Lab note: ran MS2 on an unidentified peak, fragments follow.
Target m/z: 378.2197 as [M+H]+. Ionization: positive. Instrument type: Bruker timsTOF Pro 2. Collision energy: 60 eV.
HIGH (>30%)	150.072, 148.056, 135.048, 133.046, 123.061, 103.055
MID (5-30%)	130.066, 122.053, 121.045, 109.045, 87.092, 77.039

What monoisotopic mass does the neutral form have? 377.2115. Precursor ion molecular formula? C20H29FN3O3+. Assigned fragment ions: 150.072 C9H9FN+; 148.056 C9H7FN+; 135.048 C8H6FN+; 133.046 C9H6F+; 123.061 C8H8F+; 122.053 C8H7F+; 109.045 C7H6F+; 87.092 C4H11N2+. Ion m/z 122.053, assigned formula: C8H7F+. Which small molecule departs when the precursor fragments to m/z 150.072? C11H20N2O3. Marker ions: 109.045 = fluorobenzyl. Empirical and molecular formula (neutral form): C20H28FN3O3. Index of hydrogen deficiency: 8. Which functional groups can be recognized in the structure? amide; tertiary amine; benzene ring; piperazine; morpholine; aryl fluoride. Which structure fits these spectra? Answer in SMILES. CC(=O)N1CCN(C(=O)CN2CC(c3cccc(F)c3)OCC2(C)C)CC1.
